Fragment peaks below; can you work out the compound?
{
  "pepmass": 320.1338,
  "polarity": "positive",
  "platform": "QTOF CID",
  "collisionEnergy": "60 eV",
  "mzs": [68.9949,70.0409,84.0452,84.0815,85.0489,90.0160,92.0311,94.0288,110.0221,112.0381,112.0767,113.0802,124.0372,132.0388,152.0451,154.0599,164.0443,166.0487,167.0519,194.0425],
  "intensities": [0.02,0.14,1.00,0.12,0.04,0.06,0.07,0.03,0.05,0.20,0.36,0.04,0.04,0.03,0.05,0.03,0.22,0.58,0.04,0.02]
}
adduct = [M+H]+
neutral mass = 319.1256
precursor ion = C12H17F3N5O2+
fragments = 166.0487 C6H7F3NO+; 112.0767 C6H10NO+; 112.0381 C3H5F3N+; 92.0311 C3H4F2N+; 90.0160 C3H2F2N+; 84.0815 C5H10N+; 84.0452 C4H6NO+; 70.0409 C2H4N3+
formula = C12H16F3N5O2
rdbe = 6
groups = amide, lactam, trifluoromethyl
smiles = CCN1CC(C(=O)NCC(n2cncn2)C(F)(F)F)CC1=O
